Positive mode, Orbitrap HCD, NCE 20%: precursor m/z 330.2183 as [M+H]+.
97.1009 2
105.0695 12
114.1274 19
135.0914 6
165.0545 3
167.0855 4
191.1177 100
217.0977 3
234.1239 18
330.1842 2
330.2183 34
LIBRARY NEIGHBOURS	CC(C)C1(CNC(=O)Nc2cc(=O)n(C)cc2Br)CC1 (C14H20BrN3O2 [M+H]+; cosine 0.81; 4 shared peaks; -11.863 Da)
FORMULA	C19H27N3O2
FRAGMENTS	234.1239 C12H16N3O2+, 191.1177 C11H15N2O+, 135.0914 C8H11N2+, 114.1274 C7H16N+
SMILES	COCCn1cc(NC(=O)NC2CCCCC2C)c2ccccc21
